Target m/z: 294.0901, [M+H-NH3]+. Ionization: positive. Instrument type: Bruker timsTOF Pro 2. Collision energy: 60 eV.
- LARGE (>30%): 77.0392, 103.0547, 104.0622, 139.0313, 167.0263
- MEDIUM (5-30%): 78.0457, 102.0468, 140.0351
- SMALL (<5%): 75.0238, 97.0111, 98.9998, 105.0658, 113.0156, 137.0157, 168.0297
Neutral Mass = 310.1084
Precursor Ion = C15H17ClNO3+
Fragments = 139.0313 C8H8Cl+, 103.0547 C8H7+, 77.0392 C6H5+
Diagnostic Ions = 77.0392 = phenyl
Formula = C15H19ClN2O3
Rdbe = 7
Groups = amide; benzene ring; morpholine; aryl chloride
Smiles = Cc1cc(Cl)c(C(=O)N2CCOC(C)C2C(N)=O)cc1C
